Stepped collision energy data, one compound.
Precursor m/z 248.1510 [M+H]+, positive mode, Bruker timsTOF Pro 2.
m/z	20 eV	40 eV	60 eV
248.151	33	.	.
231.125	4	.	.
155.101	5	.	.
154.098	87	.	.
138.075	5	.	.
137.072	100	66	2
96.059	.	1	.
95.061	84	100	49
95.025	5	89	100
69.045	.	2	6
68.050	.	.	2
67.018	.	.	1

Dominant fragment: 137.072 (C7H9N2O+) at low energy, 95.025 (C4H3N2O+) at high energy.
Q: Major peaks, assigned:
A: 154.098 C7H12N3O+, 137.072 C7H9N2O+, 95.061 C5H7N2+, 95.025 C4H3N2O+
Q: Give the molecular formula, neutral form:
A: C12H17N5O
Q: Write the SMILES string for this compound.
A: CC(NC(=O)c1ccn(C(C)C)n1)c1ncc[nH]1
Q: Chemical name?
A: N-[(1S)-1-(1H-imidazol-2-yl)ethyl]-1-(propan-2-yl)-1H-pyrazole-3-carboxamide
